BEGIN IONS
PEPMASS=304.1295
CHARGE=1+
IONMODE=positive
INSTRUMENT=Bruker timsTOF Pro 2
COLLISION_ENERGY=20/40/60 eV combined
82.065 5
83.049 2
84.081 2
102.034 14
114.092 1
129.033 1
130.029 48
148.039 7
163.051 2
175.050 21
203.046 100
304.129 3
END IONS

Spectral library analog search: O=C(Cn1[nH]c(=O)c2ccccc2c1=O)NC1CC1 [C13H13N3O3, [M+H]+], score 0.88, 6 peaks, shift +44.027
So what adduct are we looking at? [M+H]+
Which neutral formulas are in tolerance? C15H17N3O4 (+1.0 ppm), C8H23ClN5O3P (-1.6 ppm), C11H21F3NO3P (+3.7 ppm), C13H14FN7O (-7.1 ppm), C15H17F4NO (-7.9 ppm); 37 CHNOPSFCl formulas within 10 ppm
Suggest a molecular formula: C15H17N3O4
Report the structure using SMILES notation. C(C(=O)NCC1CCOC1)n1[nH]c(=O)c2ccccc2c1=O
